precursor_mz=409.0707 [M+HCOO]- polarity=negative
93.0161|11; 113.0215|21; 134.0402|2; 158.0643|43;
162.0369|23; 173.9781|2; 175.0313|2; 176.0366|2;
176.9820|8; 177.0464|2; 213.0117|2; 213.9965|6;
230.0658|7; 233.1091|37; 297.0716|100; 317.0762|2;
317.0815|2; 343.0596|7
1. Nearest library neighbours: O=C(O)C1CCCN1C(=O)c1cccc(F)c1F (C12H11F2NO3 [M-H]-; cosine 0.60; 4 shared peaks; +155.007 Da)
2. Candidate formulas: C14H18F2N2O3S2 (-0.5 ppm), C15H22FO3PS2 (-1.9 ppm), C14H13ClF4N4O (+3.0 ppm), C12H26ClO4PS2 (+7.2 ppm), C14H10F6N4O (-9.3 ppm); 148 CHNOPSFCl formulas within 10 ppm
3. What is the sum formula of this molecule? C14H18F2N2O3S2
4. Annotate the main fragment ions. 343.0596 C14H16FN2O3S2-; 297.0716 C13H14FN2O3S-; 158.0643 C7H12NOS-
5. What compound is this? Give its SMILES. CCC(C)NC(=O)C1CSCN1S(=O)(=O)c1ccc(F)cc1F
6. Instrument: Bruker timsTOF Pro 2
7. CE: stepped 20/40/60 eV
8. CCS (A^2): 181.3
